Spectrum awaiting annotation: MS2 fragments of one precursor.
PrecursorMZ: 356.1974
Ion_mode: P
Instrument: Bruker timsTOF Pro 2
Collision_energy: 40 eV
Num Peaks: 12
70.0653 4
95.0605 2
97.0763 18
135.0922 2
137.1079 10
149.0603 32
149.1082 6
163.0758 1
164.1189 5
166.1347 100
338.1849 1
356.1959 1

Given [M+H]+, one obtains M = 356.1974 - 1.0073 = 355.1901 Da.
Elemental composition C20H25N3O3 (+1.5 ppm, RDBE 10), picked from 45 formulas within 10 ppm.
Working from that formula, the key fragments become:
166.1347 C9H16N3+, loss of C11H10O3
164.1189 C9H14N3+, loss of C11H12O3
149.1082 C9H13N2+, loss of C11H13NO3
149.0603 C9H9O2+, loss of C11H17N3O
137.1079 C8H13N2+, loss of C12H13NO3
97.0763 C5H9N2+, loss of C15H17NO3
70.0653 C4H8N+, loss of C16H18N2O3
The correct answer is 3-(2,3-dihydro-1,4-benzodioxin-6-yl)-1-[3-(3-methyl-1H-pyrazol-5-yl)piperidin-1-yl]propan-1-one, C20H25N3O3, SMILES C(Cc1ccc2c(c1)OCCO2)C(=O)N1CCCC(c2cc(C)n[nH]2)C1.
